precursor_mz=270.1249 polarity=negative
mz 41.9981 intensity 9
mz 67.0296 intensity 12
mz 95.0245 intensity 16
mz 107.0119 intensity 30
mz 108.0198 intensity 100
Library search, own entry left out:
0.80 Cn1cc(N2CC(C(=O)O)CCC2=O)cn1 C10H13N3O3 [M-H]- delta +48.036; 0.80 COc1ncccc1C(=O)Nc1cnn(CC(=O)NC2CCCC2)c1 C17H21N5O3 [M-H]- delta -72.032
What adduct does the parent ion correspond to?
[M-H]-
Formulas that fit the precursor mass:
C15H17N3O2 (+0.4 ppm), C8H17N9S (-2.2 ppm), C9H23Cl2N5 (-3.2 ppm); 9 CHNOPSFCl formulas within 5 ppm
Identify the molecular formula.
C15H17N3O2
Peak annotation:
108.0198 C4H2N3O-; 107.0119 C4HN3O-; 95.0245 C4H3N2O-
Compound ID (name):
N-(1-methyl-1H-pyrazol-4-yl)-3-(oxolan-3-yl)benzamide
Deduced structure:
Cn1cc(NC(=O)c2cccc(C3CCOC3)c2)cn1
MS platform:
Orbitrap ID-X
Which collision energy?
NCE 60%
